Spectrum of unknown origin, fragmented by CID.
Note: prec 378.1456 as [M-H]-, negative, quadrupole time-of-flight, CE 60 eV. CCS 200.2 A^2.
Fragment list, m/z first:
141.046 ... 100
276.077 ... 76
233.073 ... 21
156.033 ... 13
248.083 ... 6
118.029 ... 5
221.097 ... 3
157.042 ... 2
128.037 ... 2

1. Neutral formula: C21H21N3O4
2. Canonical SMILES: COc1cccc(-c2cc(NC(=O)C3COCCO3)n(-c3ccccc3)n2)c1
